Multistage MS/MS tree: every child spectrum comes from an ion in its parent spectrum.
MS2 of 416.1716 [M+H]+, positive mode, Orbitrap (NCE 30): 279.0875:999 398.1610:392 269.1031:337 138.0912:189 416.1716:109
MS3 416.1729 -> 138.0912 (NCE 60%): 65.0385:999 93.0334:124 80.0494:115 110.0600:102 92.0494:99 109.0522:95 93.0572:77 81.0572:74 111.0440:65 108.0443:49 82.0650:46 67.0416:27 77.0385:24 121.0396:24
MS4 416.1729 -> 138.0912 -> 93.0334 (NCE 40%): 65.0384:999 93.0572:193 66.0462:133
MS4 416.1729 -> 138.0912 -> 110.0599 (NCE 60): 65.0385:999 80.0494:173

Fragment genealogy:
C23H22N5O3+ -(C15H10N4O2)-> C8H12NO+ -(C2H7N)-> C6H5O+
C23H22N5O3+ -(C15H10N4O2)-> C8H12NO+ -(C2H4)-> C6H8NO+
{"formula": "C23H21N5O3", "name": "3-{[(4-ETHOXYPHENYL)CARBAMOYL]METHYL}-N-PHENYL-[1,2,4]TRIAZOLO[4,3-A]PYRIDINE-6-CARBOXAMIDE", "smiles": "CCOc1ccc(NC(=O)Cc2nnc3ccc(C(=O)Nc4ccccc4)cn23)cc1"}
